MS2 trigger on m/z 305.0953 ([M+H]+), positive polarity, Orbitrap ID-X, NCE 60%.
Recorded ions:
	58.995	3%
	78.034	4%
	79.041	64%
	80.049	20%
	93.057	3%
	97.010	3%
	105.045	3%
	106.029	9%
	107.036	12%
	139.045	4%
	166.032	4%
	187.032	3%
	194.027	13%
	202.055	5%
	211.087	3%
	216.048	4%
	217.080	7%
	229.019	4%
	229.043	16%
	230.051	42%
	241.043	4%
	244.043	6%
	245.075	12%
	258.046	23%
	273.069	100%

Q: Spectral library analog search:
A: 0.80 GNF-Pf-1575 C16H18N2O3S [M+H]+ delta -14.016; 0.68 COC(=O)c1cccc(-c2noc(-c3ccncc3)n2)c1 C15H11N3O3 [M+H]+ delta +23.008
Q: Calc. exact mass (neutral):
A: 304.0882
Q: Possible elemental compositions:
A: C15H16N2O3S (-0.5 ppm), C16H9FN6 (+2.5 ppm), C12H14F2N2O5 (+3.1 ppm), C9H22Cl2N4OS (-3.7 ppm); 30 CHNOPSFCl formulas within 5 ppm
Q: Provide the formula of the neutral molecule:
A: C15H16N2O3S
Q: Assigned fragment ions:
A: 273.069 C14H13N2O2S+, 258.046 C13H10N2O2S+, 230.051 C12H10N2OS+, 80.049 C5H6N+, 79.041 C5H5N+
Q: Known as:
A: methyl 4-ethyl-2-(isonicotinoylamino)-5-methyl-3-thiophenecarboxylate
Q: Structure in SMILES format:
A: CCc1c(C)sc(NC(=O)c2ccncc2)c1C(=O)OC
